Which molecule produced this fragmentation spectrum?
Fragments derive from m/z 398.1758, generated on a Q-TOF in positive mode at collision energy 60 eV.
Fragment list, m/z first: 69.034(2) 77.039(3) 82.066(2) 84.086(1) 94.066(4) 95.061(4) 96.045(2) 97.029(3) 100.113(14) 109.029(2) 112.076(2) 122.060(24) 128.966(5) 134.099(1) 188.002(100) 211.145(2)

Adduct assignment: [M+H]+. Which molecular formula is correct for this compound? C18H27N3O5S. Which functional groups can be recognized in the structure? amide; sulfonamide; piperidine; furan. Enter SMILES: Cc1oc(S(N)(=O)=O)cc1C(=O)N1CCC(C(=O)N2CCCC(C)C2)CC1.
